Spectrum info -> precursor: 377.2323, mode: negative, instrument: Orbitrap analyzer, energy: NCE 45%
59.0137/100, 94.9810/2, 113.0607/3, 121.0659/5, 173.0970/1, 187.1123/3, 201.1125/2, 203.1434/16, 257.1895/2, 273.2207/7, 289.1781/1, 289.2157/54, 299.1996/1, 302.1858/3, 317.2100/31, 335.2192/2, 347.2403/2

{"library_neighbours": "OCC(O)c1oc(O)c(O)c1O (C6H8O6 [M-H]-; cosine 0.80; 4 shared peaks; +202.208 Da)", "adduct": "[M-H]-", "formula": "C22H34O5", "fragments": "317.2100 C20H29O3-, 289.2157 C19H29O2-, 273.2207 C19H29O-, 203.1434 C14H19O-, 121.0659 C8H9O-, 113.0607 C6H9O2-, 59.0137 C2H3O2-", "class": "Diterpenoids", "smiles": "CC(=O)OCC1=CC(=O)CC2C1(C)CCC(C)C2(C)CCC(C)CC(=O)O"}
